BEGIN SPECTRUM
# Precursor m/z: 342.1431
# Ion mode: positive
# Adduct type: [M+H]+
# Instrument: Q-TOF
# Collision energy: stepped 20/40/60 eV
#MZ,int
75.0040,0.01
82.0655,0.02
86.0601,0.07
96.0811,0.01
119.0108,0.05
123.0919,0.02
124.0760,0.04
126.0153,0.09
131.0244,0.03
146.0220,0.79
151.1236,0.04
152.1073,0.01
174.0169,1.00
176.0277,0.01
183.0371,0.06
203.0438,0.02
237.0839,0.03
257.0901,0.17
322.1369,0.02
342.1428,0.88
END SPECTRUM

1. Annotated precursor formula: C16H19F3N3O2+
2. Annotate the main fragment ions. 257.0901 C12H12F3N2O+, 174.0169 C7H3F3NO+, 146.0220 C6H3F3N+, 126.0153 C6H2F2N+, 86.0601 C4H8NO+
3. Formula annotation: C16H18F3N3O2
4. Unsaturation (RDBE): 8
5. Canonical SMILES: O=C(c1cnccc1C(F)(F)F)N1CCC(N2CCCC2=O)CC1
